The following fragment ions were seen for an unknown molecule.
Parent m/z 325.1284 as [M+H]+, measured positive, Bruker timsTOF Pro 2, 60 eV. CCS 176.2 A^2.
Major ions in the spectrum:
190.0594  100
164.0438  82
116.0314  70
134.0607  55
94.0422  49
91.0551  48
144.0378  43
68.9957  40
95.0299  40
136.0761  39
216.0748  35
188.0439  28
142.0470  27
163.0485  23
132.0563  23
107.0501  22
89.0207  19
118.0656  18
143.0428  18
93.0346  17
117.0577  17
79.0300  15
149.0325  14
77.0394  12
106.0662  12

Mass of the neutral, [M+H]+ basis: 325.1284 - 1.0073 = 324.1211 Da
formula_candidates=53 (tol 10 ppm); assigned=C15H15F3N4O; error=+4.1 ppm; rdbe=9
Interpretation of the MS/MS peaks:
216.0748 C9H9F3N3+, loss of C6H7NO
190.0594 C7H7F3N3+, loss of C8H9NO
188.0439 C7H5F3N3+, loss of C8H11NO
164.0438 C5H5F3N3+, loss of C10H11NO
136.0761 C8H10NO+, loss of C7H6F3N3
134.0607 C8H8NO+, loss of C7H8F3N3
118.0656 C8H8N+, loss of C7H8F3N3O
107.0501 C7H7O+, loss of C8H9F3N4
68.9957 CF3+, loss of C14H16N4O
Likely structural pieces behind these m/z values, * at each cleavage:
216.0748 *CCN(CC*)c1ccc(C(F)(F)F)nn1
164.0438 *N(*)c1ccc(C(F)(F)F)nn1
68.9957 *C(F)(F)F
Annotation: Oc1cccc(N2CCN(c3ccc(C(F)(F)F)nn3)CC2)c1, C15H15F3N4O
